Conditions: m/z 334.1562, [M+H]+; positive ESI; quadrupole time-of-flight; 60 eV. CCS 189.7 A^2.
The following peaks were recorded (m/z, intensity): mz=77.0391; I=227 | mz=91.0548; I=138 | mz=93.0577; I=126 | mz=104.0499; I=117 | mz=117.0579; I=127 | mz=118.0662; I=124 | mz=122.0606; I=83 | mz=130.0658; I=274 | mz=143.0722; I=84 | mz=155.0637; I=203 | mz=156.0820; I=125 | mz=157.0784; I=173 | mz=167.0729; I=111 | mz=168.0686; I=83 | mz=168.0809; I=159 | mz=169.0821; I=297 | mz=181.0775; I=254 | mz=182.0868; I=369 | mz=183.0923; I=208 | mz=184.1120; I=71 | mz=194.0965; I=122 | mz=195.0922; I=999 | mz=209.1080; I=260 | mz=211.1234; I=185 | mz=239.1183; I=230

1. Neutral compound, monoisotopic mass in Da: 333.1477
2. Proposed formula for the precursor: C20H20N3O2+
3. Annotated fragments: 209.1080 C14H13N2+, 195.0922 C13H11N2+, 181.0775 C12H9N2+
4. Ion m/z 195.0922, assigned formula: C13H11N2+
5. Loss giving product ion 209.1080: C6H7NO2
6. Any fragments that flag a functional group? 77.0391 = phenyl
7. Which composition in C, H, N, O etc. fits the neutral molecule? C20H19N3O2
8. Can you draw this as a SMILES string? O=C(Oc1cccnc1)c1nn(-c2ccccc2)c2c1CCCCC2
9. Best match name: pyridin-3-yl 1-phenyl-1H,4H,5H,6H,7H,8H-cyclohepta[c]pyrazole-3-carboxylate
